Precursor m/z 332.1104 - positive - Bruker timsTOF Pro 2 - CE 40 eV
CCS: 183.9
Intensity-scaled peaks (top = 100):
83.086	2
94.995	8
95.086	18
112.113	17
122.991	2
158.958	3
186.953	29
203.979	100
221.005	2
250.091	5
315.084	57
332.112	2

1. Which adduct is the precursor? [M+H]+
2. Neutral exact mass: 331.1024
3. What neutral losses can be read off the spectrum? H3N (ammonia) to 315.084
4. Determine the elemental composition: C13H21N3O3S2
5. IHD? 5
6. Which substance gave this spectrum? 5-[2-(aminomethyl)-3-methylpiperidine-1-carbonyl]-2-methylthiophene-3-sulfonamide
7. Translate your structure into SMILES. Cc1sc(C(=O)N2CCCC(C)C2CN)cc1S(N)(=O)=O
